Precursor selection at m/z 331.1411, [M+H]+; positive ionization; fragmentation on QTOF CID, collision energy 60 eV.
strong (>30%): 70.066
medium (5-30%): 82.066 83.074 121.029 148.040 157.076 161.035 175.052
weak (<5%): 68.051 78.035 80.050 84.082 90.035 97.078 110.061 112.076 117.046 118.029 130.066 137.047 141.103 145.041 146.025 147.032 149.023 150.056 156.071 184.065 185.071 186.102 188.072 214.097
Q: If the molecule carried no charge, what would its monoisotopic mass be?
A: 330.1328
Q: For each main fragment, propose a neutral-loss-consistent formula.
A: 175.052 C9H7N2O2+, 161.035 C8H5N2O2+, 147.032 C6H3N4O+, 141.103 C7H13N2O+, 121.029 C7H5O2+, 83.074 C5H9N+, 82.066 C5H8N+, 70.066 C4H8N+
Q: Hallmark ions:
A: 70.066 = pyrrolinium (proline/pyrrolidine immonium)
Q: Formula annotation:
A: C16H18N4O4
Q: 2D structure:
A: CNC(=O)C1CCCN1Cc1nc(-c2ccc3c(c2)OCO3)no1
